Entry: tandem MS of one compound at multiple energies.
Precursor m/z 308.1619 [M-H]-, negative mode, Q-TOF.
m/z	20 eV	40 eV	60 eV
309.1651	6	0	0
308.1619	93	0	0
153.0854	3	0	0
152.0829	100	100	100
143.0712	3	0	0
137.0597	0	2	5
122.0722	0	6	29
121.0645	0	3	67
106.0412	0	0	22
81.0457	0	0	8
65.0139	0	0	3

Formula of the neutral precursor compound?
C15H23N3O4
Canonical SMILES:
COCc1nc(C)cc(NCC(C(=O)O)C2CCOCC2)n1
